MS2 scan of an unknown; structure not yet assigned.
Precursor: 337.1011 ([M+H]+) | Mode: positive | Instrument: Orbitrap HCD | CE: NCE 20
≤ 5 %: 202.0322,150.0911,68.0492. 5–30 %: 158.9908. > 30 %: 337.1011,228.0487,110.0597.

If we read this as [M+H]+, the neutral should be 337.1011 - 1.0073 = 336.0938 Da.
formula_candidates=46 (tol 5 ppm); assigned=C16H17FN2O3S; error=-1.7 ppm; rdbe=9
Explained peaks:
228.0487 C10H11FNO2S+, loss of C6H7NO
158.9908 C6H4FO2S+, loss of C10H14N2O
110.0597 C6H8NO+, loss of C10H10FNO2S
Rough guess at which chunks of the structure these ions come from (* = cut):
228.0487 *C1CCN(S(=O)(=O)c2ccc(F)cc2)C1
158.9908 *S(=O)(=O)c1ccc(F)cc1
110.0597 *Oc1cccc(C)n1
These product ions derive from Cc1cccc(OC2CCN(S(=O)(=O)c3ccc(F)cc3)C2)n1, molecular formula C16H17FN2O3S.
Record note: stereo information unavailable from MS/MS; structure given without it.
